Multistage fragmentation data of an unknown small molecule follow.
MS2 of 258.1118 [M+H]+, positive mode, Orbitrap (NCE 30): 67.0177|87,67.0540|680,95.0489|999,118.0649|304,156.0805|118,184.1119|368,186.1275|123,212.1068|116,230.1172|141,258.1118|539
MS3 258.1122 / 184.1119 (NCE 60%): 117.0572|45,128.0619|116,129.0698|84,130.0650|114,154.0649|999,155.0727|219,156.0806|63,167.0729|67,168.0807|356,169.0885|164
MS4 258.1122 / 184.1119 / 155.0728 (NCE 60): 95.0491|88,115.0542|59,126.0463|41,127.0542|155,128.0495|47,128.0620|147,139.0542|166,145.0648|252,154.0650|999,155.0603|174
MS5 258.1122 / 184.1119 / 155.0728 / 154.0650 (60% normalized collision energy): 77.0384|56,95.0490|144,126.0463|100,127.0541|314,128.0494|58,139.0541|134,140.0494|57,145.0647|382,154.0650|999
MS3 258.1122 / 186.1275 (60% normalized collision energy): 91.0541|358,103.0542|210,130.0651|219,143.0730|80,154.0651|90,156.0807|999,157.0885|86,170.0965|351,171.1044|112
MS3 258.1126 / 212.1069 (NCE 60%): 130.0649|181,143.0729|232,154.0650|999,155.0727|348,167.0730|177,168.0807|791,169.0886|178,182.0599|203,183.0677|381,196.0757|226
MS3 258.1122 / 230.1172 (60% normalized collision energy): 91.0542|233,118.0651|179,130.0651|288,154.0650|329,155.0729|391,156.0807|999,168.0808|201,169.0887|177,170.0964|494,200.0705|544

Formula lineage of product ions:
C15H16NO3+, minus C2H2O3 gives C13H14N+, minus C2H5 gives C11H9N+, minus H gives C11H8N+
C15H16NO3+, minus C2O3 gives C13H16N+
C15H16NO3+, minus CH2O2 gives C14H14NO+
C15H16NO3+, minus CO gives C14H16NO2+
formula: C15H15NO3
smiles: O=C(O)C1CN(C(=O)C2CC23CC3)c2ccccc21
